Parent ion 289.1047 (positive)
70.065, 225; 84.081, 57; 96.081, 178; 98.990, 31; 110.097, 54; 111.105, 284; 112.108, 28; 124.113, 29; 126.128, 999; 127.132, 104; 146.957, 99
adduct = [M+H]+
neutral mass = 288.0966
formula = C12H20N2O2S2
fragments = 146.957 C4H3O2S2+; 126.128 C8H16N+; 111.105 C7H13N+; 110.097 C7H12N+; 96.081 C6H10N+; 84.081 C5H10N+; 70.065 C4H8N+
smiles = CC(C)(CN1CCCC1)NS(=O)(=O)c1cccs1
instrument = Bruker timsTOF Pro 2
collision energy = 40 eV
ccs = 158.9
